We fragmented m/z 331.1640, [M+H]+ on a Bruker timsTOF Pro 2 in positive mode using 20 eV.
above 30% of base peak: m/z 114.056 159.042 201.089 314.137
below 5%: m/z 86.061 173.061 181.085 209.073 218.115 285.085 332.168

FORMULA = C16H21F3N2O2
SMILES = CC(CC(N)=O)C(=O)NC(c1cccc(C(F)(F)F)c1)C(C)C
